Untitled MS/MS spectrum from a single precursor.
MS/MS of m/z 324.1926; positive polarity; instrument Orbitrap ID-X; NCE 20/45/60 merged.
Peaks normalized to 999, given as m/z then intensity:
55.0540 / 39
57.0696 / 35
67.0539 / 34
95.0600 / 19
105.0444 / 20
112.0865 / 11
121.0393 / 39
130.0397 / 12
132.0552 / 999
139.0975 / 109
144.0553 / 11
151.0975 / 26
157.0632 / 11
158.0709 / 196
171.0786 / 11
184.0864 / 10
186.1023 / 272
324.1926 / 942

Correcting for [M+H]+, the parent compound comes out at 324.1926 - 1.0073 = 323.1853 Da.
We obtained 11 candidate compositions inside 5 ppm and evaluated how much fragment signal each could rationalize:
C9H25N9O2S +0.4 ppm, 14%
C9H22F5N7 -1.1 ppm, 17%
C17H21N7 -1.6 ppm, 98%
C16H25N3O4 +2.5 ppm, 65%
Discriminating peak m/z 139.0975: C17H21N7 explains as C6H11N4+; C16H25N3O4 has no candidate.
Taking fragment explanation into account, C17H21N7 ranks highest (-1.6 ppm; RDBE 11).
Taking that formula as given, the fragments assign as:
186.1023 C11H12N3+, loss of C6H10N4
158.0709 C9H8N3+, loss of C8H14N4
139.0975 C6H11N4+, loss of C11H11N3
132.0552 C7H6N3+, loss of C10H16N4
67.0539 C5H7+, loss of C12H15N7
57.0696 C4H9+, loss of C13H13N7; butyl cation
55.0540 C4H7+, loss of C13H15N7
Fragments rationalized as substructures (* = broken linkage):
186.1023 *C1CCN(c2cc(C#N)ccn2)CC1
139.0975 *Nc1cc(N(C)C)ncn1
The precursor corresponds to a C17H21N7 species with structure CN(C)c1cc(NC2CCN(c3cc(C#N)ccn3)CC2)ncn1.
